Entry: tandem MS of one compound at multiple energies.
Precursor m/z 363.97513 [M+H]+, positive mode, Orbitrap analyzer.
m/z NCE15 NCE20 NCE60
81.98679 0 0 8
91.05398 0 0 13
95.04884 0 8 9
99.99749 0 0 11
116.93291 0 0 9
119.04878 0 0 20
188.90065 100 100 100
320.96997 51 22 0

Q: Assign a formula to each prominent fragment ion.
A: 188.90065 C5H2BrOS+; 91.05398 C7H7+
Q: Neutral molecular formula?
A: C14H10BrN3O2S
Q: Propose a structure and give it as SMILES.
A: Cc1ccc(-c2nnc(NC(=O)c3ccc(Br)s3)o2)cc1
Q: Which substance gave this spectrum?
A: KKL-10
